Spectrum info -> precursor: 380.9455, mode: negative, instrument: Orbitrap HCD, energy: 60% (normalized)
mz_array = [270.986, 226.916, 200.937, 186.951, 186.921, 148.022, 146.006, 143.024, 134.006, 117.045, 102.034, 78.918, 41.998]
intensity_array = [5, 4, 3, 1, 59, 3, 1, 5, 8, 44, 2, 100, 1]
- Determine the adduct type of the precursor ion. [M+Cl]-
- Neutral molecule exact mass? 345.9775
- So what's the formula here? C15H11BrN2OS
- Give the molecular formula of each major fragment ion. 186.921 C6H4BrS-; 117.045 C7H5N2-; 78.918 Br-
- Functional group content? amide; nitrile; thioether; benzene ring; aryl bromide
- What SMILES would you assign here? N#Cc1ccc(NC(=O)CSc2ccc(Br)cc2)cc1
- Structure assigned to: 2-[(4-bromophenyl)sulfanyl]-N-(4-cyanophenyl)acetamide
